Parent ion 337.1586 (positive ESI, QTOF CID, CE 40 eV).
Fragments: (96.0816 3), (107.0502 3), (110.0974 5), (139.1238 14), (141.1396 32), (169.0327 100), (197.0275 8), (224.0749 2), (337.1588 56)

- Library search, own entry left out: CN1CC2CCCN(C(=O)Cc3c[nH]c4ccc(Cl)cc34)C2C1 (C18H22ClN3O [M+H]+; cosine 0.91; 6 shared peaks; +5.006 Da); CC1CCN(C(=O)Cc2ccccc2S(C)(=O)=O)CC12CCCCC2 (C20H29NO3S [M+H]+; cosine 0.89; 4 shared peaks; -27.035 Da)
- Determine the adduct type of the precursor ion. [M+H]+
- Top-ranked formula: C17H24N2O3S
- Which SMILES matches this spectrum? CN1CC2CN(C(=O)Cc3ccccc3S(C)(=O)=O)CC2(C)C1
